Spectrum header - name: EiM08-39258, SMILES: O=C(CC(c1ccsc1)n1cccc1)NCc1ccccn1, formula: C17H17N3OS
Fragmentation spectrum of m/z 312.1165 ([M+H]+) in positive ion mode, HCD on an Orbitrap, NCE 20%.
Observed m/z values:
- faint (0-5%): 203.064 [C11H11N2S+] 110.060 294.106 [C17H16N3S+] 151.086 [C8H11N2O+]
- moderate (5-30%): 312.116 [C17H18N3OS+] 162.037 [C9H8NS+] 227.064 [C13H11N2S+]
- intense (30-100%): 245.074 [C13H13N2OS+] 135.055 [C7H7N2O+] 109.076 [C6H9N2+] 137.005 [C7H5OS+]
